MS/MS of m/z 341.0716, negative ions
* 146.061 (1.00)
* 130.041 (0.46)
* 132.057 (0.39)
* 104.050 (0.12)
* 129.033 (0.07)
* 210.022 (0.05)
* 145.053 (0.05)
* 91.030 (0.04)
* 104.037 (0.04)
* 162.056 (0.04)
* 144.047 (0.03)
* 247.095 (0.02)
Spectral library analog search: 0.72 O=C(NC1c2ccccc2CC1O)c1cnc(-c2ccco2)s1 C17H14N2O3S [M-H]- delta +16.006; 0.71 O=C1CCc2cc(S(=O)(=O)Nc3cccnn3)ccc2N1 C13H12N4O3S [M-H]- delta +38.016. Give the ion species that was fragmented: [M-H]-. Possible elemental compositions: C16H14N4O3S (+0.6 ppm), C16H19FO3S2 (+8.5 ppm), C13H24ClO4PS (-9.6 ppm); 102 CHNOPSFCl formulas within 10 ppm. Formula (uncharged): C16H14N4O3S. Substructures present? lactam, aniline nitrogen, sulfonamide, benzene ring, pyrazole. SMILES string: O=C1CCc2cc(S(=O)(=O)Nc3ccc4cn[nH]c4c3)ccc2N1. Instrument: Bruker timsTOF Pro 2. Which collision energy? 60 eV. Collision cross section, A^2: 196.0.
